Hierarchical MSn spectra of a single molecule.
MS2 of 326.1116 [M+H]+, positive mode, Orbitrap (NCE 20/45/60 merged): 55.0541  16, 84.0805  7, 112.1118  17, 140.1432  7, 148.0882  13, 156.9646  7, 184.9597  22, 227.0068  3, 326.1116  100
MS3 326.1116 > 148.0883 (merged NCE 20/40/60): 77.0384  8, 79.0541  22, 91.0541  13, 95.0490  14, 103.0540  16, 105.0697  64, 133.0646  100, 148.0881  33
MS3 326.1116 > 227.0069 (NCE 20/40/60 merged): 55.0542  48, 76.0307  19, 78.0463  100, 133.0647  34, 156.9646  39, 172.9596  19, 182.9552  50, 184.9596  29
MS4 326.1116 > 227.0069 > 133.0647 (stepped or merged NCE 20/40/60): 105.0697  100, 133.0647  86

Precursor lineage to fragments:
C16H25BrNO+ -(C6H13BrN)-> C10H12O+
C16H25BrNO+ -(C6H13N)-> C10H12BrO+ -(CH3Br)-> C9H9O+
FORMULA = C16H24BrNO
SMILES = CC1CCCCN1CCCCOc1ccccc1Br
NAME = 2-bromophenyl 4-(2-methyl-1-piperidinyl)butyl ether
